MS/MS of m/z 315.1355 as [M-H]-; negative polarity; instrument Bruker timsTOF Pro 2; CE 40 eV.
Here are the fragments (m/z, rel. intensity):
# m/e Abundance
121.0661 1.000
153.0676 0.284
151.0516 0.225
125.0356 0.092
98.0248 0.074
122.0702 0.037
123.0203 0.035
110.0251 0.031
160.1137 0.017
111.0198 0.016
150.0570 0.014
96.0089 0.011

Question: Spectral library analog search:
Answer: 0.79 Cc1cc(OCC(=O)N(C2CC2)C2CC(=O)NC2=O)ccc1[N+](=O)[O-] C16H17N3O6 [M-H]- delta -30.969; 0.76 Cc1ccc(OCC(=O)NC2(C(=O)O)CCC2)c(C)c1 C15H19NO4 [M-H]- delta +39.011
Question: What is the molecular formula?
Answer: C17H20N2O4
Question: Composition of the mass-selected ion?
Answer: C17H19N2O4-
Question: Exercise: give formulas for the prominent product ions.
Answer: 153.0676 C7H9N2O2-; 151.0516 C7H7N2O2-; 125.0356 C5H5N2O2-; 123.0203 C5H3N2O2-; 121.0661 C8H9O-; 110.0251 C5H4NO2-; 98.0248 C4H4NO2-
Question: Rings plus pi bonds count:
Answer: 9
Question: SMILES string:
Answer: Cc1ccc(C)c(OCC(=O)N(C2CC2)C2CC(=O)NC2=O)c1
